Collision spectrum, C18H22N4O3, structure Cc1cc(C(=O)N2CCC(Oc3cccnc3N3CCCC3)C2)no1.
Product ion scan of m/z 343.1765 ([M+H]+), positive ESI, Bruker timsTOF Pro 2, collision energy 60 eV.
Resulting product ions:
S > 30 %: 82.029 [C4H4NO+] 110.024 [C5H4NO2+] 123.055 [C6H7N2O+] 163.087 [C9H11N2O+] 165.103 [C9H13N2O+]
M 5–30 %: 70.065 [C4H8N+] 94.030 [C5H4NO+] 95.037 96.045 [C5H6NO+] 111.055 [C5H7N2O+] 121.041 [C6H5N2O+] 135.056 [C7H7N2O+] 145.004
W ≤ 5 %: 122.060 [C7H8NO+] 137.071 [C7H9N2O+] 148.065 [C8H8N2O+]
Ion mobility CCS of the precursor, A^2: 174.0
